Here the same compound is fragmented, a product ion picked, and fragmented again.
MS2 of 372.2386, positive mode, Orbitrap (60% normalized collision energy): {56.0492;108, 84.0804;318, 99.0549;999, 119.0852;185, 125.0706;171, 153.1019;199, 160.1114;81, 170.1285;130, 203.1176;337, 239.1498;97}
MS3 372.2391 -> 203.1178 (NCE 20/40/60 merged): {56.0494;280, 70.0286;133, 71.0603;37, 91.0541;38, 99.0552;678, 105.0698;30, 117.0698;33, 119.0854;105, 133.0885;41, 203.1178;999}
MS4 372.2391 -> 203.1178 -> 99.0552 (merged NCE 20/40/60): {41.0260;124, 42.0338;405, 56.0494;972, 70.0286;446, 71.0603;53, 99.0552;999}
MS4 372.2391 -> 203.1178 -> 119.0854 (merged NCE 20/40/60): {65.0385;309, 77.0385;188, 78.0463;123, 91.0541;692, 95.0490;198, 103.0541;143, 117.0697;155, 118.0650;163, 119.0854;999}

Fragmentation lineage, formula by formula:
C20H30N5O2+ -(C8H15N3O)-> C12H15N2O+ -(C8H8)-> C4H7N2O+
C20H30N5O2+ -(C8H15N3O)-> C12H15N2O+ -(C3H4N2O)-> C9H11+
Question: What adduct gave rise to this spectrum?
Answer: [M+H]+
Question: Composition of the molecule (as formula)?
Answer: C20H29N5O2
Question: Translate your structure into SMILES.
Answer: O=C(NCCN1CCc2ccccc2C1)N1CCC(N2CCNC2=O)CC1
